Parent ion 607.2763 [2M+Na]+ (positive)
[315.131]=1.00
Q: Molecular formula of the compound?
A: C15H20N2O4
Q: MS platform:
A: Bruker timsTOF Pro 2
Q: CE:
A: 20 eV
Q: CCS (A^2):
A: 238.2
